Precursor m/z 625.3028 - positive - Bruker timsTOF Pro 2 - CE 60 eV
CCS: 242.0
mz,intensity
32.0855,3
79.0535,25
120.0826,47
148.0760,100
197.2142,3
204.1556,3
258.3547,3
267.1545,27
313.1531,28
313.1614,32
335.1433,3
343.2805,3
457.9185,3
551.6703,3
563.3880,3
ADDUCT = [2M+H]+
FORMULA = C18H20N2O3
PRECURSOR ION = C36H41N4O6+
FRAGMENTS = 313.1531 C18H21N2O3+; 148.0760 C9H10NO+; 120.0826 C8H10N+; 79.0535 C6H7+
DIAGNOSTIC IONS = 120.0826 = phenylalanine immonium
SMILES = CN(C)c1cccc(C(=O)NC(Cc2ccccc2)C(=O)O)c1
